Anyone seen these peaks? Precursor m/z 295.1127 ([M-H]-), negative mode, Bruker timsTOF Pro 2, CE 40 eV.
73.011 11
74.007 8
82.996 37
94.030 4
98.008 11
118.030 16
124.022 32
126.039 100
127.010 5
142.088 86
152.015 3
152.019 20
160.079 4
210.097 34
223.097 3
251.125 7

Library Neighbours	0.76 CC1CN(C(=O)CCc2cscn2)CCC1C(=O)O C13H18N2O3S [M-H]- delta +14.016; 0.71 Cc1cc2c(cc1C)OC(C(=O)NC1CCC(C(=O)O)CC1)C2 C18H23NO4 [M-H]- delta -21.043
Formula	C14H20N2O3S
Fragments	210.097 C11H16NOS-, 142.088 C7H12NO2-, 126.039 C6H8NS-, 124.022 C6H6NS-, 82.996 C4H3S-
Smiles	C(C(=O)O)C1CCN(C(=O)CCc2csc(C)n2)CC1
